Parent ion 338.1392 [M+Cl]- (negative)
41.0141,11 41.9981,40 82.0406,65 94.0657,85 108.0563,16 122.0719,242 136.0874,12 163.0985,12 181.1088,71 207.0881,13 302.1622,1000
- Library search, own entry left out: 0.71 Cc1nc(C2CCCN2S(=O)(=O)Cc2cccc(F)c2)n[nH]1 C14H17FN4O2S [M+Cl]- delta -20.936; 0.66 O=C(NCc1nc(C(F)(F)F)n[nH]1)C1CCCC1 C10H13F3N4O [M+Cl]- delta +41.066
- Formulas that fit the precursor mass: C15H21N5O2 (+0.9 ppm), C10H24F3N5S (-2.2 ppm), C12H22FN5O3 (-2.9 ppm), C12H25ClF3N3 (+2.9 ppm); 8 CHNOPSFCl formulas within 5 ppm
- So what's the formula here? C15H21N5O2
- Write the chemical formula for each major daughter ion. 302.1622 C15H20N5O2-; 122.0719 C6H8N3-; 94.0657 C6H8N-
- Structure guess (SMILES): Cc1cc(C)c(C(=O)NCC2CCC(c3n[nH]c(C)n3)O2)[nH]1
- Which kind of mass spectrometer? Orbitrap ID-X
- CE: NCE 15/20/60 merged
